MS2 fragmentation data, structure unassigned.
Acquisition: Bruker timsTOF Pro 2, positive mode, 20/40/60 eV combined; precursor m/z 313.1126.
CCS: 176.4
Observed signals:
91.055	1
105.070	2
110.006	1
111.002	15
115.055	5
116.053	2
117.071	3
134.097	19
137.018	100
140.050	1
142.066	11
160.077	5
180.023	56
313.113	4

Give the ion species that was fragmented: [M+H]+
Monoisotopic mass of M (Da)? 312.1045
Identify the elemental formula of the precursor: C16H17N4OS+
MS2 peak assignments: 180.023 C7H6N3OS+; 160.077 C10H10NO+; 142.066 C10H8N+; 137.018 C6H5N2S+; 134.097 C9H12N+; 115.055 C9H7+
Write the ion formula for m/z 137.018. C6H5N2S+
Single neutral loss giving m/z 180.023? C9H11N
What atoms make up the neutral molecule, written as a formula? C16H16N4OS
Hydrogen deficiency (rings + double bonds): 11
Which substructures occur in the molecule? urea; benzene ring; imidazole; thiazole
Canonical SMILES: c1cccc2c1CN(C(=O)NCc1cn3ccsc3n1)CC2
Compound: N-({imidazo[2,1-b][1,3]thiazol-6-yl}methyl)-1,2,3,4-tetrahydroisoquinoline-2-carboxamide
